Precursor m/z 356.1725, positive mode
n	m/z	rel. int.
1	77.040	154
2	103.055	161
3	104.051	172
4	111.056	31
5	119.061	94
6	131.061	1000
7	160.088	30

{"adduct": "[M+H]+", "candidate_formulas": "C18H21N5O3 (+2.2 ppm), C12H22N9O2P (+5.1 ppm), C11H26FN7OS2 (+7.9 ppm), C11H26N5O6P (+8.9 ppm); 46 CHNOPSFCl formulas within 10 ppm", "formula": "C18H21N5O3", "fragments": "131.061 C8H7N2+, 119.061 C7H7N2+, 111.056 C5H7N2O+, 77.040 C6H5+", "groups": "amide, benzene ring, pyrazole", "smiles": "CN(C(=O)Cn1cc2ccccc2n1)C1COCC1Oc1cnn(C)c1", "instrument": "Bruker timsTOF Pro 2", "collision_energy": "60 eV", "ccs": "176.5"}
